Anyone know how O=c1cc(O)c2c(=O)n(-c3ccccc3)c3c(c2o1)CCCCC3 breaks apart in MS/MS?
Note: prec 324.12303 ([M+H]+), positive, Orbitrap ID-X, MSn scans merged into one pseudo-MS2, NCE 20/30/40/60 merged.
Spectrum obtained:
strong (>30%): 282.11238 [C17H16NO3+] 324.12281 [C19H18NO4+]
medium (5-30%): 300.12272
weak (<5%): 81.03294 91.05389 212.10629 224.10463 280.09717 [C17H14NO3+]
